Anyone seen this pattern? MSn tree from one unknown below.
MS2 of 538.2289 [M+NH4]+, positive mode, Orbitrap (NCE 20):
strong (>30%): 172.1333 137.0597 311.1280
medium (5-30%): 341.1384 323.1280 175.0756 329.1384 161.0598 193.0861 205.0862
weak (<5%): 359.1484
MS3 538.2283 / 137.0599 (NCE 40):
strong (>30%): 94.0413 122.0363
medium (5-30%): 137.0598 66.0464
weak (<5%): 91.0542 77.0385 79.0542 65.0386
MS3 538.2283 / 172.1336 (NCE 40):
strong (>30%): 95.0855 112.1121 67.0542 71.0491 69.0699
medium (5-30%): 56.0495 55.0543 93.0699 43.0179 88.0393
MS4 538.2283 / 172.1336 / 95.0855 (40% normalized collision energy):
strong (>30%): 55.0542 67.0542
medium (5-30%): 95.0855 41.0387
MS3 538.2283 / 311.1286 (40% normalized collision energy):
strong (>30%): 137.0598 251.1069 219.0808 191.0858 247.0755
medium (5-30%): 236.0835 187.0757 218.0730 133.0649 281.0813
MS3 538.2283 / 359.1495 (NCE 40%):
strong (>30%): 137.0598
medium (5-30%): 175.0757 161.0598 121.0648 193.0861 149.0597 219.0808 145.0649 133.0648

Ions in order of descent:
C26H36NO11+, minus C18H27NO9 gives C8H9O2+
C26H36NO11+, minus C7H17NO7 gives C19H19O4+
C26H36NO11+, minus C6H13NO5 gives C20H23O6+
Assigned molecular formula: C26H32O11
Ontology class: Phenylpropanoids and polyketides > 2-arylbenzofuran flavonoids
NP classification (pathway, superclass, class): Shikimates and Phenylpropanoids > Lignans > Neolignans
Can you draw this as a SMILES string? COc1cc(C2Oc3c(OC)cc(C=CCO)cc3C2CO)ccc1OC1OC(CO)C(O)C(O)C1O
What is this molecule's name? Dehydrodiconiferyl alcohol 4-O-beta-D-glucopyranoside
Detected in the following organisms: Pedicularis torta, Pedicularis longiflora
